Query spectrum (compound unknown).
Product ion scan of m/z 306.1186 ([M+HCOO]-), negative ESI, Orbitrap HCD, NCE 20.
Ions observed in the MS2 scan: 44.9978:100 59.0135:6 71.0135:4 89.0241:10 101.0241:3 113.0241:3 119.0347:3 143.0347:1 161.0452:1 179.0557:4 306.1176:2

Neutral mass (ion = [M+HCOO]-): 306.1186 - 44.9982 = 261.1204 Da.
Mass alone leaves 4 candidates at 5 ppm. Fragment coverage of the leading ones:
C10H14F3N5 +1.0 ppm, 85%
C12H20FNO2S +2.0 ppm, 96%
C11H19NO6 -3.2 ppm, 100%
C7H15F4N5O -3.4 ppm, 94%
The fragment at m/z 161.0452 argues against C12H20FNO2S, since only C11H19NO6 gives a fit, namely C6H9O5-.
Scoring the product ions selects C11H19NO6 (mass error -3.2 ppm, RDBE 3).
Which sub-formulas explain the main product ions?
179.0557 C6H11O6-, loss of C6H9NO2
119.0347 C4H7O4-, loss of C8H13NO4
101.0241 C4H5O3-, loss of C8H15NO5
89.0241 C3H5O3-, loss of C9H15NO5
71.0135 C3H3O2-, loss of C9H17NO6
59.0135 C2H3O2-, loss of C10H17NO6; acetate or sugar cross-ring ion
44.9978 CHO2-, loss of C11H19NO6
Fragment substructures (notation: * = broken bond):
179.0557 *OC1OC(CO)C(O)C(O)C1O
119.0347 *OC(CO)C(O)C(*)O
101.0241 *C(O)C(O)C(*)CO
71.0135 *C(O)C(*)CO
Output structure CC(C#N)C(C)OC1OC(CO)C(O)C(O)C1O, formula C11H19NO6.
Superclass/class: Organooxygen compounds / Carbohydrates and carbohydrate conjugates
